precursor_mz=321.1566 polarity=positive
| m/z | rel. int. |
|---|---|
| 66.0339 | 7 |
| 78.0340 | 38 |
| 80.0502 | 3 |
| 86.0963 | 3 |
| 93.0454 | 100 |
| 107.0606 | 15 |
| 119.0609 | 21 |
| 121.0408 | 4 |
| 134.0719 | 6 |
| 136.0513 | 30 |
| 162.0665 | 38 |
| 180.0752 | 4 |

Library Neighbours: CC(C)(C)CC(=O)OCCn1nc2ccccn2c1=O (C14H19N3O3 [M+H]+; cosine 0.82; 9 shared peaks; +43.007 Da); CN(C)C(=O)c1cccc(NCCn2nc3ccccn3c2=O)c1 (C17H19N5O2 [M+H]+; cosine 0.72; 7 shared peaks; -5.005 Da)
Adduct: [M+H]+
Neutral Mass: 320.1485
Formula: C15H20N4O4
Smiles: CCC(C)C(=O)NCC(=O)OCCn1nc2ccccn2c1=O
Instrument: Bruker timsTOF Pro 2
Collision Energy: 60 eV
Ccs: 168.8
